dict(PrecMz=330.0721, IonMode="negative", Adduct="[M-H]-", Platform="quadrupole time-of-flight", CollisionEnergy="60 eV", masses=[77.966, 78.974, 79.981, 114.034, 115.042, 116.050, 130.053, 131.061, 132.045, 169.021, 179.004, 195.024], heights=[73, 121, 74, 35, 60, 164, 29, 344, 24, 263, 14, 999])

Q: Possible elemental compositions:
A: C16H14FN3O2S (+0.9 ppm), C14H16F2NO4P (+2.6 ppm), C10H17Cl2F2N5O (+4.7 ppm), C18H15ClFNO2 (+5.6 ppm); 72 CHNOPSFCl formulas within 10 ppm
Q: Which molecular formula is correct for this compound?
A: C16H14FN3O2S
Q: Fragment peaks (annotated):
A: 131.061 C8H7N2-; 116.050 C8H6N-; 78.974 HNO2S-
Q: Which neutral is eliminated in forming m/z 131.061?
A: C8H6FNO2S
Q: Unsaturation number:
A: 11
Q: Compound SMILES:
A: N#Cc1cc(F)ccc1CN1CCc2ccc(S(N)(=O)=O)cc21
